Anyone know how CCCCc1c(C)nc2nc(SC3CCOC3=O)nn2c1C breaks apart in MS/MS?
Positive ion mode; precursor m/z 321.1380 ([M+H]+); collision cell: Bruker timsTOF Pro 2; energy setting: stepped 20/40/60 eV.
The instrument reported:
```
    (135.0812, 2)
    (147.0797, 7)
    (161.0827, 14)
    (190.1344, 11)
    (193.0546, 8)
    (204.1430, 2)
    (205.1449, 12)
    (220.0780, 12)
    (236.1097, 11)
    (237.1169, 9)
    (238.1154, 2)
    (263.1330, 40)
    (265.1298, 3)
    (275.1326, 4)
    (321.1386, 100)
```
